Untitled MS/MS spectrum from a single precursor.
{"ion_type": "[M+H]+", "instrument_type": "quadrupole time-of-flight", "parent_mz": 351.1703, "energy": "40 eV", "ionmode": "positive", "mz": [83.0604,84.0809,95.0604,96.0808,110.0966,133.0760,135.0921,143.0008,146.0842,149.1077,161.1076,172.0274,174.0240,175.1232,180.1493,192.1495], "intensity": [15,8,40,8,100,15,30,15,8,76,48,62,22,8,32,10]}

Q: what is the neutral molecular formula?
C16H23ClN6O
Suggested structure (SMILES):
COc1ncc(Cl)c(NCC2CCCN(C)C2c2ccnn2C)n1
